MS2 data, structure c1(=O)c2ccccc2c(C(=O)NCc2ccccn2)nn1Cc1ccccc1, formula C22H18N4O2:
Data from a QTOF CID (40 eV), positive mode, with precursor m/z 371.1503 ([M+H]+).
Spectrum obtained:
strong (>30%): 91.054 130.029
medium (5-30%): 92.050 179.086 182.097 207.083 235.087 263.082
weak (<5%): 102.034 178.078 180.084 353.138
CCS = 191.6
